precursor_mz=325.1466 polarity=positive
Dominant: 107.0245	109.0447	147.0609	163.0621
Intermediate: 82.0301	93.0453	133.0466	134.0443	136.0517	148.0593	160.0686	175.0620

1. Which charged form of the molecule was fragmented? [M+H]+
2. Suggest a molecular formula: C18H17FN4O
3. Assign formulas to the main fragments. 163.0621 C7H7N4O+, 147.0609 C10H8F+, 136.0517 C6H6N3O+, 133.0466 C9H6F+, 109.0447 C7H6F+
4. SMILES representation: Cc1noc2ncnc(N3CC4(CCC4)C3c3ccc(F)cc3)c12
5. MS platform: Bruker timsTOF Pro 2
6. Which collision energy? 40 eV
7. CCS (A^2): 174.6
